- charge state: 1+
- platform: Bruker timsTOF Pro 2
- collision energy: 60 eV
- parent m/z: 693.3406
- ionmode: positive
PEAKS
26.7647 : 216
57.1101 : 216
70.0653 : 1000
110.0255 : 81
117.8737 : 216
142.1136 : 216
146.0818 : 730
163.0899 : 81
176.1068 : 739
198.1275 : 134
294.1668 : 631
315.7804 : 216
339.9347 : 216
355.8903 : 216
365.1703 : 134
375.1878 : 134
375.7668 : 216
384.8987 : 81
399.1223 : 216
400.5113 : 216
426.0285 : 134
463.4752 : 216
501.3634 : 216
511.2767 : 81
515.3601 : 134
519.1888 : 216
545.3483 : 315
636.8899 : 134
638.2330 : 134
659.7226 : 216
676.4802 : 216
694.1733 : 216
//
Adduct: [2M+Na]+
Formula: C19H21N5O
Rdbe: 12
Smiles: Cc1ccc(-n2nnnc2N2CCCOC(c3ccccc3)C2)cc1
